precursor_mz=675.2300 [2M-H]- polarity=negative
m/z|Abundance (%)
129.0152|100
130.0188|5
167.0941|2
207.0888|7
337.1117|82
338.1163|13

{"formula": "C15H16F2N4O3", "precursor_ion": "C30H31F4N8O6-", "groups": "amide; benzene ring; piperidine; aryl fluoride", "smiles": "C1CCCC(c2nc(=O)[nH][nH]2)N1C(=O)COc1cc(F)cc(F)c1", "instrument": "Bruker timsTOF Pro 2", "collision_energy": "40 eV", "ccs": "251.2"}
